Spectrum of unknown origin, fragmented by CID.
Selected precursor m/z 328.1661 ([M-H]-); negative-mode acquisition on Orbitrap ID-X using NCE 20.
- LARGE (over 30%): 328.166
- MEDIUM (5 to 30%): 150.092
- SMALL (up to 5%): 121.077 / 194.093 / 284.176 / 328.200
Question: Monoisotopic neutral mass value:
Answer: 329.1739
Question: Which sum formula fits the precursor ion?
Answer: C18H22N3O3-
Question: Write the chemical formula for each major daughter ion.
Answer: 150.092 C9H12NO-
Question: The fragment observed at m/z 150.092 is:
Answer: C9H12NO-
Question: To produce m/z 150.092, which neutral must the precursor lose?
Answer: C9H10N2O2
Question: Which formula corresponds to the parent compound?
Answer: C18H23N3O3
Question: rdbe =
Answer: 9
Question: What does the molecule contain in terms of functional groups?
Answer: carboxylic acid, amide, pyrrolidine, imidazole
Question: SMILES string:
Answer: Cn1cncc1C1CN(C(=O)C2CC3C=CC2CC3)CC1C(=O)O
